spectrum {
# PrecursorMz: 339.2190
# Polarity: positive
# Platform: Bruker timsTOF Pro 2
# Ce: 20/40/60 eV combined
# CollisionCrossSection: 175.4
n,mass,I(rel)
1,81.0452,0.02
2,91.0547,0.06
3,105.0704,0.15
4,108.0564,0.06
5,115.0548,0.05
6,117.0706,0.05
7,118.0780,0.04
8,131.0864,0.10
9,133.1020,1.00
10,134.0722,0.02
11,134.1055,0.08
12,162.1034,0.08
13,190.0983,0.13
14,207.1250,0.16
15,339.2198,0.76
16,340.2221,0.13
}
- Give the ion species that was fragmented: [M+H]+
- Formula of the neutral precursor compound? C20H26N4O
- Tentative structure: Cc1cc(C)cc(C(C)NC(=O)C2CCN(c3cnccn3)CC2)c1
